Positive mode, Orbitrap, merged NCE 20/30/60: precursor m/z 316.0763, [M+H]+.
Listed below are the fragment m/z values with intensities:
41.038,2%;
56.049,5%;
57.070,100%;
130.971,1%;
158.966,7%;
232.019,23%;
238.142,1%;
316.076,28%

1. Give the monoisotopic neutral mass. 315.0696
2. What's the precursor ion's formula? C14H19ClNO3S+
3. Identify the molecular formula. C14H18ClNO3S
4. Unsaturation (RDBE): 6
5. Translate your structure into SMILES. C1C(S(=O)(=O)c2ccc(Cl)cc2)CN1C(=O)C(C)(C)C
